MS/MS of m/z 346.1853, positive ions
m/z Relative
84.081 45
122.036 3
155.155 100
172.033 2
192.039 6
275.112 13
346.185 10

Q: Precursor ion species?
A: [M+H]+
Q: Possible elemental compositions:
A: C15H22F3N5O (+1.1 ppm), C14H27ClF3N3O (-4.2 ppm), C12H26F3N5OS (-8.7 ppm), C13H24FN7OS (+9.6 ppm); 39 CHNOPSFCl formulas within 10 ppm
Q: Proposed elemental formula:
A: C15H22F3N5O
Q: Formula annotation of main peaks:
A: 275.112 C11H14F3N4O+, 192.039 C6H5F3N3O+, 155.155 C9H19N2+, 84.081 C5H10N+
Q: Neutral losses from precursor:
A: C4H9N (pyrrolidine) to 275.112
Q: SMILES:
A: O=C(Nc1ccn(CC(F)(F)F)n1)N1CCCC1CN1CCCC1
Q: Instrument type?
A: Bruker timsTOF Pro 2
Q: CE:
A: stepped 20/40/60 eV
Q: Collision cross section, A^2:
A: 181.3
